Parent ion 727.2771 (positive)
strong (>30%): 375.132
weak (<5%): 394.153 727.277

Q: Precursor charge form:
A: [2M+Na]+
Q: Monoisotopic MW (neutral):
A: 352.1432
Q: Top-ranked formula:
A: C15H23F3N2O2S
Q: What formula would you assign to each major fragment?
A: 375.132 C15H23F3N2NaO2S+
Q: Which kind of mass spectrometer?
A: Bruker timsTOF Pro 2
Q: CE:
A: 20/40/60 eV combined
Q: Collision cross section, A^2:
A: 270.3
